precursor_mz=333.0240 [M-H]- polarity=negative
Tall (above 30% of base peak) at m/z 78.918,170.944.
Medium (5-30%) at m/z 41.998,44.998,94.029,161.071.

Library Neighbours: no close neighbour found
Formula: C15H15BrN2O2
Precursor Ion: C15H14BrN2O2-
Smiles: CC(C)(Oc1ccc(Br)cc1)C(=O)Nc1cccnc1
Name: 2-(4-bromophenoxy)-2-methyl-N-(3-pyridinyl)propanamide
Instrument: Orbitrap ID-X
Collision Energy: NCE 60%
